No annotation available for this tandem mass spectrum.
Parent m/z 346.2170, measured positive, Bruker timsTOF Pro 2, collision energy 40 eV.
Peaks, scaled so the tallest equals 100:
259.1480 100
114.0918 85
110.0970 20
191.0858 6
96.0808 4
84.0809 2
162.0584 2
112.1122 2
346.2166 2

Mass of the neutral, [M+H]+ basis: 346.2170 - 1.0073 = 345.2097 Da
Taking C16H31N3O3S from the 23 candidates at 10 ppm (+3.2 ppm error, RDBE 3).
Interpreting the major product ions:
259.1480 C12H23N2O2S+, loss of morpholine (C4H9NO)
114.0918 C6H12NO+, loss of C10H20N2O2S
110.0970 C7H12N+, loss of C9H20N2O3S
96.0808 C6H10N+, loss of C10H22N2O3S
The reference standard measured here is N-cyclopentyl-1-[2-(morpholin-4-yl)ethyl]piperidine-3-sulfonamide, C16H31N3O3S, O=S(=O)(NC1CCCC1)C1CCCN(CCN2CCOCC2)C1.
